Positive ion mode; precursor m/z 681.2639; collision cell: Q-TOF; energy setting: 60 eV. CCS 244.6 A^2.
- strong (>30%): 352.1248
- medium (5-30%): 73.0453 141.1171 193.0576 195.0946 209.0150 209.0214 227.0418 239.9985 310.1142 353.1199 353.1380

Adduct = [2M+Na]+
Formula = C17H19N3O4
Precursor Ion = C34H38N6NaO8+
Rdbe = 10
Smiles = CC(=O)N1CCC(C)(c2nc(-c3ccc4c(c3)OCCO4)no2)C1
